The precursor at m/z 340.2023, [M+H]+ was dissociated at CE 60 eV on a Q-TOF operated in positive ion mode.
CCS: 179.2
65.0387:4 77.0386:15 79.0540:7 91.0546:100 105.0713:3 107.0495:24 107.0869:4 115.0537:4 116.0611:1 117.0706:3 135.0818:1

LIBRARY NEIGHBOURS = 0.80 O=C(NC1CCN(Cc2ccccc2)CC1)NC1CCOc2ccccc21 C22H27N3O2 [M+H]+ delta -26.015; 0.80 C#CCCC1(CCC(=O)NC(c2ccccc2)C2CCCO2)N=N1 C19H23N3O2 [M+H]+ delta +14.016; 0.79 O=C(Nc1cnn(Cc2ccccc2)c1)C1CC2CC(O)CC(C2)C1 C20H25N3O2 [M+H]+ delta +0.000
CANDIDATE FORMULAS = C20H25N3O2 (+1.0 ppm), C15H25F4N3O (+4.9 ppm), C15H23F2N7 (-9.7 ppm); 29 CHNOPSFCl formulas within 10 ppm
FORMULA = C20H25N3O2
FRAGMENTS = 107.0869 C8H11+; 107.0495 C7H7O+; 105.0713 C8H9+; 91.0546 C7H7+; 79.0540 C6H7+; 77.0386 C6H5+; 65.0387 C5H5+
GROUPS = lactam; secondary amine; benzene ring; pyridine
SMILES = CCOc1ccccc1CNCC1CC(=O)N(C)C1c1ccncc1
NAME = (4S,5R)-4-({[(2-ethoxyphenyl)methyl]amino}methyl)-1-methyl-5-(pyridin-4-yl)pyrrolidin-2-one
